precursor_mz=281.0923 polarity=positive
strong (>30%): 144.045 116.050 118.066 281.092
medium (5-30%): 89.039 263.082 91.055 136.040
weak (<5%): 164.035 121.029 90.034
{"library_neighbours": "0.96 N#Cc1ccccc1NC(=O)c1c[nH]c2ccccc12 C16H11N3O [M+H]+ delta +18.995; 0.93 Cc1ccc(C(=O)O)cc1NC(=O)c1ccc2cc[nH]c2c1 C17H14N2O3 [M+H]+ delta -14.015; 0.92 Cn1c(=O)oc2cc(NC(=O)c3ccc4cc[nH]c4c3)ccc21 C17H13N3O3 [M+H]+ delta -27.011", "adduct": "[M+H]+", "formula": "C16H12N2O3", "fragments": "144.045 C9H6NO+, 118.066 C8H8N+, 116.050 C8H6N+", "name": "3-(1H-indole-5-amido)benzoic acid", "smiles": "O=C(O)c1cccc(NC(=O)c2ccc3[nH]ccc3c2)c1", "instrument": "Bruker timsTOF Pro 2", "collision_energy": "20/40/60 eV combined", "ccs": "168.2"}
